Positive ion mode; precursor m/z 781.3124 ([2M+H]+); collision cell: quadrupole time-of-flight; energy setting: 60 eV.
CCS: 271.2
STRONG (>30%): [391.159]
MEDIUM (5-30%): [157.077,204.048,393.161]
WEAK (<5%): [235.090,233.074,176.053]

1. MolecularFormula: C22H22N4OS
2. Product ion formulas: 391.159 C22H23N4OS+; 235.090 C12H15N2OS+; 204.048 C11H10NOS+; 157.077 C10H9N2+
3. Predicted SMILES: Cc1cc(C)nc2sc(C(=O)N(C)Cc3cnn(-c4ccccc4)c3)c(C)c12
